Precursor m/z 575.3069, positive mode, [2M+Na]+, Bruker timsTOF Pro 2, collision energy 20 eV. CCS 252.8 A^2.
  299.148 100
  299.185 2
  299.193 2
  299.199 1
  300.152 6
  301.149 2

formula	C14H20N4O2
